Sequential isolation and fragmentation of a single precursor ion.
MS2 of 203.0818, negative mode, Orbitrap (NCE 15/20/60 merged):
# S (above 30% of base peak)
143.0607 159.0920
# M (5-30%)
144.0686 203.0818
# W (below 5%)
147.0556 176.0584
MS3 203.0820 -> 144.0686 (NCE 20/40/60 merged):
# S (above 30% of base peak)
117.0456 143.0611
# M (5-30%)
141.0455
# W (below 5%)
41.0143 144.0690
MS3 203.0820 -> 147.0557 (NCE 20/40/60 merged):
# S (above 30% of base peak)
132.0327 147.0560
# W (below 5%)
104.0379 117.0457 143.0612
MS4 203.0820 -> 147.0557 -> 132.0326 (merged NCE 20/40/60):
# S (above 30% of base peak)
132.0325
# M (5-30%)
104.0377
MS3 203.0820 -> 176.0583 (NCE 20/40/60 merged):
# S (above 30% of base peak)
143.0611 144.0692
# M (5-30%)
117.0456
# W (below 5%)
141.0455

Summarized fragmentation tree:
C11H11N2O2- -(C2H3O2)-> C9H8N2-
C11H11N2O2- -(C3H4O)-> C8H7N2O- -(CH3)-> C7H4N2O-
C11H11N2O2- -(C2H3)-> C9H8N2O2-
{"adduct": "[M-H]-", "formula": "C11H12N2O2", "smiles": "CCc1nc2ccccc2n1CC(=O)O"}
